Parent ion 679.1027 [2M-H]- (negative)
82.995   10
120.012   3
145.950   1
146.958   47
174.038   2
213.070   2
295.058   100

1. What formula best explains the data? C14H16N2O4S2
2. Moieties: carboxylic acid, sulfonamide, pyridine, thiophene
3. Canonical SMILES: CC(C)N(Cc1cccnc1)S(=O)(=O)c1csc(C(=O)O)c1
4. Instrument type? Bruker timsTOF Pro 2
5. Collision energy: 60 eV
6. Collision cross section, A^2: 258.9
